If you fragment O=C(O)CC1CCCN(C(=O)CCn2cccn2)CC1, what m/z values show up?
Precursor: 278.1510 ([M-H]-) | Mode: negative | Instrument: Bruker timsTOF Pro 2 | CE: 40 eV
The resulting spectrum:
210.1146 20
166.1231 48 C10H16NO-
156.1017 60 C8H14NO2-
137.0953 4 C9H13O-
121.0650 3 C8H9O-
121.0392 7 C6H5N2O-
67.0295 100 C3H3N2-
65.0135 7 C3HN2-
Collision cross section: 174.8
